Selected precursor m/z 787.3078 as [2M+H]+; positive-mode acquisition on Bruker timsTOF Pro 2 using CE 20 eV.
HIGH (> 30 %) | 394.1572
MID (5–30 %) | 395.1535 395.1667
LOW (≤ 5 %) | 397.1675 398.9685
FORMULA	C22H20FN3O3
